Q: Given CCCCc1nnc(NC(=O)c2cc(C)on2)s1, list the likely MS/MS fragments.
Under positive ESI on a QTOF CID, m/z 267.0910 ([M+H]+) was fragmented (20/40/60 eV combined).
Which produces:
69.008 = 11 | 84.080 = 6 | 85.969 = 3 | 100.980 = 6 | 110.024 = 3 C5H4NO2+ | 140.999 = 12
141.048 = 4 C6H9N2S+ | 184.054 = 100 C7H10N3OS+ | 186.051 = 6 | 267.092 = 50 C11H15N4O2S+
Ion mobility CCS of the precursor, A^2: 160.7
